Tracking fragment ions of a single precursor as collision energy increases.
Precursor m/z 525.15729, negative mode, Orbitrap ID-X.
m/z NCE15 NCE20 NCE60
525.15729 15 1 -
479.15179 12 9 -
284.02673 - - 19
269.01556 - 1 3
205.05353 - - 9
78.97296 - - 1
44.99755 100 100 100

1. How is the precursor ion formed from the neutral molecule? [M+HCOO]-
2. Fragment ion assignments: 479.15179 C22H28ClN4O4S-, 284.02673 C11H11ClN3O2S-
3. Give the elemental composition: C22H29ClN4O4S
4. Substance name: 1-{[1-(4-CHLOROPHENYL)-3,5-DIMETHYL-1H-PYRAZOL-4-YL]SULFONYL}-N-[(OXOLAN-2-YL)METHYL]PIPERIDINE-4-CARBOXAMIDE
5. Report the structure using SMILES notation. Cc1nn(-c2ccc(Cl)cc2)c(C)c1S(=O)(=O)N1CCC(C(=O)NCC2CCCO2)CC1
